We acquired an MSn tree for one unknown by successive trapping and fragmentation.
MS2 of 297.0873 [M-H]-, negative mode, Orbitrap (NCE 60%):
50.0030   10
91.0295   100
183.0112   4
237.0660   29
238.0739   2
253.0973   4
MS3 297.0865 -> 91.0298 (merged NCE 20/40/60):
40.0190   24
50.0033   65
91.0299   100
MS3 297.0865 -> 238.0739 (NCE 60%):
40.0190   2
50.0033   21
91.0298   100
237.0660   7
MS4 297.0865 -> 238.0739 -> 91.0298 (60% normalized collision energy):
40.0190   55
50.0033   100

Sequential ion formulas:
C16H13N2O4- -(C2H3O2)-> C14H10N2O2-
{"formula": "C16H14N2O4", "class": "Organoheterocyclic compounds > Benzopyrans > 1-benzopyrans", "smiles": "CC(C)c1ccc2oc3nc(N)c(C(=O)O)cc3c(=O)c2c1", "name": "amlexanox"}
